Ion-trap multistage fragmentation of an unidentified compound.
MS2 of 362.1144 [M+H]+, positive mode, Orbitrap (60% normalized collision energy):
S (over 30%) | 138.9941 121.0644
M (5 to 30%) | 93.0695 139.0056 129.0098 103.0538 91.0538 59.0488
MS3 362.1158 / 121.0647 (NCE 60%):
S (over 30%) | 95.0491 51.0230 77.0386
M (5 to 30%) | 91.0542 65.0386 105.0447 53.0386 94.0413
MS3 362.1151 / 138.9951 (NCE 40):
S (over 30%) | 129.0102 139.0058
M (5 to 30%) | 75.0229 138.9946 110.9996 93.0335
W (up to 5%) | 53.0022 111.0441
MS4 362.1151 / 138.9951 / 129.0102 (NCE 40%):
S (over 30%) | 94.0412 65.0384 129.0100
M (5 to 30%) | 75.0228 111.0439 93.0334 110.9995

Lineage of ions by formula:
C19H21ClNO4+, minus C11H12ClNO3 gives C8H9O+
C19H21ClNO4+, minus C12H17NO3 gives C7H4ClO+
Question: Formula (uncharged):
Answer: C19H20ClNO4
Question: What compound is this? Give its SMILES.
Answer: CC(C)(Oc1ccc(CCNC(=O)c2ccc(Cl)cc2)cc1)C(=O)O
Question: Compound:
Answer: bezafibrate
